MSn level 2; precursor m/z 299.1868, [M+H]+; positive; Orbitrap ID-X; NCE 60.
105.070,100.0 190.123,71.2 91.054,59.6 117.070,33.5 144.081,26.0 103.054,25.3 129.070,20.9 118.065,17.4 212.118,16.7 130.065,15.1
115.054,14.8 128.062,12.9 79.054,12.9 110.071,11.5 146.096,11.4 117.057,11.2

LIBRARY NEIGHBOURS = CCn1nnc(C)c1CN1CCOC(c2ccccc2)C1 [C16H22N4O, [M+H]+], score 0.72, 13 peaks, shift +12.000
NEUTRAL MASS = 298.1794
FORMULA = C17H22N4O
FRAGMENTS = 190.123 C12H16NO+, 144.081 C10H10N+, 129.070 C10H9+, 118.065 C8H8N+, 117.070 C9H9+, 105.070 C8H9+, 103.054 C8H7+, 91.054 C7H7+
DIAGNOSTIC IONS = 91.054 = benzyl/tropylium
GROUPS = tertiary amine, benzene ring, morpholine, pyrimidine
SMILES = Cc1cc(NC(CN2CCOCC2)c2ccccc2)ncn1
